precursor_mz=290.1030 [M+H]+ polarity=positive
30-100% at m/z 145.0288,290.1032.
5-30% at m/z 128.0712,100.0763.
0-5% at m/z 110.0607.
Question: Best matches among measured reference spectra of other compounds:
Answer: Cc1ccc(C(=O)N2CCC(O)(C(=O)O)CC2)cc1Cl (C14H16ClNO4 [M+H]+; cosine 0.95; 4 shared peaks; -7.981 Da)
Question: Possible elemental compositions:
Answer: C16H11N5O (-2.2 ppm), C15H15NO5 (+2.4 ppm), C8H20FN3O3S2 (+9.4 ppm); 33 CHNOPSFCl formulas within 10 ppm
Question: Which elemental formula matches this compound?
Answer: C15H15NO5
Question: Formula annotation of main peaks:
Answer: 145.0288 C9H5O2+; 128.0712 C6H10NO2+; 100.0763 C5H10NO+
Question: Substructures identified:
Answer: carboxylic acid; amide; alcohol; benzene ring; piperidine; furan
Question: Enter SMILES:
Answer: O=C(c1coc2ccccc12)N1CCC(O)(C(=O)O)CC1
Question: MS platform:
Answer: Bruker timsTOF Pro 2
Question: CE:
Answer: 20 eV
Question: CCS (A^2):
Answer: 165.9
